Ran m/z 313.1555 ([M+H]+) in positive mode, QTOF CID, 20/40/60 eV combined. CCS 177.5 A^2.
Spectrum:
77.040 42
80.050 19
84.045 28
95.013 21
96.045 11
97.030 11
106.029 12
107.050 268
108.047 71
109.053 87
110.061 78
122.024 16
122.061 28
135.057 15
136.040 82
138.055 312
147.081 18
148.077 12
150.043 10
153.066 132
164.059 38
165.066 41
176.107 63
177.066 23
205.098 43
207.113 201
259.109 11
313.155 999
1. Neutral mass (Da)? 312.1474
2. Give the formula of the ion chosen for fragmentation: C18H21N2O3+
3. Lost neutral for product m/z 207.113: C7H6O
4. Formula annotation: C18H20N2O3
5. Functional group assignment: amide, phenol, benzene ring, pyridine
6. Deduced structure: Cn1cc(C(=O)N(Cc2ccc(O)cc2)CC2CC2)ccc1=O
